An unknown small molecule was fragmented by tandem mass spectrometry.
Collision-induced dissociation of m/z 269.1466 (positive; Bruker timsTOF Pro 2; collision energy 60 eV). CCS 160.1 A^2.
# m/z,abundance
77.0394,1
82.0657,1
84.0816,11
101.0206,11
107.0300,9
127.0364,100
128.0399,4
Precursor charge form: [M+H]+. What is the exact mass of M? 268.1387. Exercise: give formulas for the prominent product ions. 127.0364 C7H5F2+; 84.0816 C5H10N+. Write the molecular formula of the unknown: C14H18F2N2O. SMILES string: CNCC1CCCN1C(=O)Cc1cc(F)ccc1F.
